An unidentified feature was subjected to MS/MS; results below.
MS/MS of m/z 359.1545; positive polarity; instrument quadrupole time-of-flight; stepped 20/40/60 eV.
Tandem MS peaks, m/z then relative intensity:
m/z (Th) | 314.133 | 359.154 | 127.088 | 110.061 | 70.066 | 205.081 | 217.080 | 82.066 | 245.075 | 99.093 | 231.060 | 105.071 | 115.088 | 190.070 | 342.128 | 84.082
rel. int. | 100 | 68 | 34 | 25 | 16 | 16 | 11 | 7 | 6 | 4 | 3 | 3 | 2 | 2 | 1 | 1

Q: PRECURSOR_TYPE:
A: [M+H]+
Q: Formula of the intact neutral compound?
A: C18H22N4O2S
Q: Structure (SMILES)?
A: Cc1cccc(Cc2cnc(NC(=O)CN3CCCC3C(N)=O)s2)c1
